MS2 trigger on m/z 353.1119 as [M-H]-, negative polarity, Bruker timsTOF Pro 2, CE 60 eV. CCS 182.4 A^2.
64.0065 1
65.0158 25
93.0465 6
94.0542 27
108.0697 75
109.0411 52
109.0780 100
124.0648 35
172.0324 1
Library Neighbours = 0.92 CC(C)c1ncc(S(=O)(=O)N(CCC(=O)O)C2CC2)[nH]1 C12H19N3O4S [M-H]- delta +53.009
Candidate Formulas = C16H28Cl2O2S (+1.3 ppm), C15H22N4O2S2 (+2.1 ppm), C14H27ClN2O2S2 (-3.0 ppm), C11H18F3N6O2P (+3.1 ppm), C11H20ClFN6O4 (-7.6 ppm); 92 CHNOPSFCl formulas within 10 ppm
Formula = C15H22N4O2S2
Groups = sulfonamide, imidazole, thiazole
Smiles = Cc1nc2c(s1)C(N(C)S(=O)(=O)c1c[nH]c(C(C)C)n1)CCC2
